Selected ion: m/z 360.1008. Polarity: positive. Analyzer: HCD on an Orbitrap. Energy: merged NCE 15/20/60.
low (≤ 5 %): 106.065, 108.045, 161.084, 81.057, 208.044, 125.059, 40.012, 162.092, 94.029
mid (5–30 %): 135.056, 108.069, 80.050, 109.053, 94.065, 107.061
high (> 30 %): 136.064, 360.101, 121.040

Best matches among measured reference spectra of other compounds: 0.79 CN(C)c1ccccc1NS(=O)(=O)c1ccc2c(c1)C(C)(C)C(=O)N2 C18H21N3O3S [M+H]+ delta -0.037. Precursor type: [M+H]+. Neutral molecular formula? C17H17N3O4S. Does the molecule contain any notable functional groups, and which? lactam; sulfonamide; benzene ring; pyridine. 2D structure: O=C1CCCN1c1ccc(S(=O)(=O)Nc2cnc3c(c2)CCO3)cc1.
